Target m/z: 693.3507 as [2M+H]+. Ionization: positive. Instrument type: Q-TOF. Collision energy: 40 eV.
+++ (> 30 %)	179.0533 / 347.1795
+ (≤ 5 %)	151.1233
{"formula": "C19H26N2O2S", "fragments": "179.0533 C10H11OS+; 151.1233 C9H15N2+", "smiles": "CCCSc1ccc(C(=O)N2CCC(N3CCCC3=O)CC2)cc1"}
